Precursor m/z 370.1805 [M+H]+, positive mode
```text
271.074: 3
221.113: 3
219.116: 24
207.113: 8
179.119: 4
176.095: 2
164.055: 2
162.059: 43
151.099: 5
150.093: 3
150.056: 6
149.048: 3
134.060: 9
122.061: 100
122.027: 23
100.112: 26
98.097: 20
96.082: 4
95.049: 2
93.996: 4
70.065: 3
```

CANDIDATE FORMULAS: C17H27N3O4S (+2.7 ppm), C9H23F4N7O4 (-4.2 ppm), C16H30Cl2FN3O (-4.8 ppm), C14H25F2N3O6 (+5.6 ppm); 61 CHNOPSFCl formulas within 10 ppm
FORMULA: C17H27N3O4S
FRAGMENTS: 219.116 C9H19N2O2S+; 207.113 C11H15N2O2+; 162.059 C6H12NO2S+; 134.060 C8H8NO+; 122.061 C7H8NO+; 122.027 C3H8NO2S+; 100.112 C6H14N+; 98.097 C6H12N+
SMILES: CCN(CC(=O)Nc1ccc(OC)cc1)S(=O)(=O)N1CCCCCC1
INSTRUMENT: Bruker timsTOF Pro 2
COLLISION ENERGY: 40 eV
CCS: 186.3
